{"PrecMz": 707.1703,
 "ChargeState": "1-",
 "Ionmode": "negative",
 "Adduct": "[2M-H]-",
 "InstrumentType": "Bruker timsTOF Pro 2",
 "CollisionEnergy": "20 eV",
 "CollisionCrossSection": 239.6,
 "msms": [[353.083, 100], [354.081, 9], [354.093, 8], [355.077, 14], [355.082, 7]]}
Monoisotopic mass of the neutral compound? 354.0895. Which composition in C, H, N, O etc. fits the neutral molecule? C15H16ClFN4O3.
